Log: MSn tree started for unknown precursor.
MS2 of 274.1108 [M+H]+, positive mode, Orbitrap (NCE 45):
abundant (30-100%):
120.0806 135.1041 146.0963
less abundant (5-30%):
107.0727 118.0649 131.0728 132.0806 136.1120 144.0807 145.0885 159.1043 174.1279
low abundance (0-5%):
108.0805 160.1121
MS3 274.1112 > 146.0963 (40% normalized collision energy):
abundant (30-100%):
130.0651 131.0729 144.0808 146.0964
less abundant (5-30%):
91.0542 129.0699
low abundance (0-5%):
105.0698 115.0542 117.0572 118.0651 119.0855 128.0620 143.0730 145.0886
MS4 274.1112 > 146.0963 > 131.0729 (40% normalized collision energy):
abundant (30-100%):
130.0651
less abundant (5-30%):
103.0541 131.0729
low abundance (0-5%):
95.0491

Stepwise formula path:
C12H20NO4S+ -(C2H8O4S)-> C10H12N+ -(CH3)-> C9H9N+
Question: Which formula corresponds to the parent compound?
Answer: C12H19NO4S
Question: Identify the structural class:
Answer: Benzenoids > Benzene and substituted derivatives > Toluenes
Question: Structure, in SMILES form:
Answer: CCN(CC(O)CS(=O)(=O)O)c1cccc(C)c1
